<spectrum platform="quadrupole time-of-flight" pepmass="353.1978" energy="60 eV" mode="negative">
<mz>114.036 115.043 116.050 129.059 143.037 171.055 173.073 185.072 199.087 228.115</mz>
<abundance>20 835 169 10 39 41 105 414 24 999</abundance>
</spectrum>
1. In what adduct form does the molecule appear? [M-H]-
2. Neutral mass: 354.2056
3. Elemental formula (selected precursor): C20H25N4O2-
4. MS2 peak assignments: 228.115 C13H14N3O-; 185.072 C11H9N2O-; 115.043 C8H5N-
5. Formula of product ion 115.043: C8H5N-
6. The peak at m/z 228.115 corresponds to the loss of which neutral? C7H11NO
7. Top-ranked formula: C20H26N4O2
8. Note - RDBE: 10
9. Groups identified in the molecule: amide; urea; benzene ring; indole; piperazine
10. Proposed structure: C1(NC(=O)N2CCN(C(=O)c3ccc4[nH]ccc4c3)CC2)CCCCC1
